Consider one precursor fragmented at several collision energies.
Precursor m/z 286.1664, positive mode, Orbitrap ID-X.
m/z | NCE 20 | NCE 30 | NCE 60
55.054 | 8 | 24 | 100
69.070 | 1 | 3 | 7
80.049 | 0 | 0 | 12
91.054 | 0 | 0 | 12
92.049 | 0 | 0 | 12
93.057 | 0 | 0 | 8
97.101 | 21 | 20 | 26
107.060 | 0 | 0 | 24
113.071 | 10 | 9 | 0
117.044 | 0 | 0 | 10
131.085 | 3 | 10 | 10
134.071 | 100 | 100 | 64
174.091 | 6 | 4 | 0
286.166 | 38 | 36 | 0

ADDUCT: [M+H]+
FRAGMENTS: 97.101 C7H13+, 92.049 C6H6N+, 91.054 C7H7+, 80.049 C5H6N+, 55.054 C4H7+
FORMULA: C15H19N5O
SMILES: O=C(CC1CCCCC1)Nc1cccc(-n2cnnn2)c1
NAME: 2-CYCLOHEXYL-N-[3-(1H-1,2,3,4-TETRAAZOL-1-YL)PHENYL]ACETAMIDE
